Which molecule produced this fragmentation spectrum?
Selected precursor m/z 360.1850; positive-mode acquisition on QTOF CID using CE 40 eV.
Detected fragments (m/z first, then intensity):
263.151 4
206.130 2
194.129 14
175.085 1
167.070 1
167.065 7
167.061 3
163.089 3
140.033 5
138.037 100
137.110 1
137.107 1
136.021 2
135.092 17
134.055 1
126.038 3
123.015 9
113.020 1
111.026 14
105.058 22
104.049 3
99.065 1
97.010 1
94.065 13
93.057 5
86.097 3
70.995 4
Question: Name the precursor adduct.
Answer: [M+H]+
Question: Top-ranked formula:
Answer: C18H25N5OS
Question: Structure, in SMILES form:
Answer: Cc1c(C2C(CNCc3cnc(C4CC4)s3)CC(=O)N2C)cnn1C
